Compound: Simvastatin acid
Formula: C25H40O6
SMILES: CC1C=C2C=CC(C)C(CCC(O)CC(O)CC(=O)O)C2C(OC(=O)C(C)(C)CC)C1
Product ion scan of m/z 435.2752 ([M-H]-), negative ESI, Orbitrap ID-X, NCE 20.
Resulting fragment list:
strong (>30%): 319.190 [C19H27O4-] 115.076 [C6H11O2-] 435.273 [C25H39O6-]
medium (5-30%): 59.013 [C2H3O2-] 85.029 [C4H5O2-]
